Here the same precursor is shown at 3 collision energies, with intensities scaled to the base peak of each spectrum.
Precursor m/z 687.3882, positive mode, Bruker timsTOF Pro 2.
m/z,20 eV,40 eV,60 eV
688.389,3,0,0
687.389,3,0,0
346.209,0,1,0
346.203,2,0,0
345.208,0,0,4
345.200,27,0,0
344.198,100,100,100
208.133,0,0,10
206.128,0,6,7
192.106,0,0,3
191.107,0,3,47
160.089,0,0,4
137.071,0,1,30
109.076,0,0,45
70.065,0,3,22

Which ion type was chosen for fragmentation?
[2M+H]+
Neutral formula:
C19H25N3O3
Output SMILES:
COc1ccc(C2CCCN2C(=O)Cc2c(C)n[nH]c2C)cc1OC
